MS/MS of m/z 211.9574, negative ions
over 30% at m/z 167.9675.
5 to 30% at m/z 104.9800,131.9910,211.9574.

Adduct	[M-H]-
Candidate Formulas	C7H4NO3PS (-1.3 ppm), C8H4ClNO2S (-2.1 ppm), C4H2F3N3S2 (+2.1 ppm), C5H2ClF2NO4 (+3.0 ppm)
Formula	C8H4ClNO2S
Fragments	167.9675 C7H3ClNS-, 131.9910 C7H2NS-
Groups	carboxylic acid, pyridine, thiophene, aryl chloride
Smiles	O=C(O)c1csc2ncc(Cl)cc12
Instrument	Orbitrap ID-X
Collision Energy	NCE 15/20/60 merged
